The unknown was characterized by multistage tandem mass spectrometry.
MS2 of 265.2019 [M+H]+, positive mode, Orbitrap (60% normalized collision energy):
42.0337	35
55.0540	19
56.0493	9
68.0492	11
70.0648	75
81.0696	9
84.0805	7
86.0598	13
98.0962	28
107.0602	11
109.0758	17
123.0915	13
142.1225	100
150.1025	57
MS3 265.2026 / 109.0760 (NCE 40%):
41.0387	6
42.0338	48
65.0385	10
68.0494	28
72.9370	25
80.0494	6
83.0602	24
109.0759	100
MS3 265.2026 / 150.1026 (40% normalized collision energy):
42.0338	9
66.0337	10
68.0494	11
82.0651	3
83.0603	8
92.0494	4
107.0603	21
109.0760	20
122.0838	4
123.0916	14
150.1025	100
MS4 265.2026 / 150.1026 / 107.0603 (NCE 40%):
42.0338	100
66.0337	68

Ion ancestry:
C14H25N4O+, minus C8H16N2O gives C6H9N2+
C14H25N4O+, minus C6H13NO gives C8H12N3+, minus C2H5N gives C6H7N2+
{"formula": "C14H24N4O", "smiles": "Cc1cc(NCCN2CCOC(C)(C)C2)nc(C)n1"}
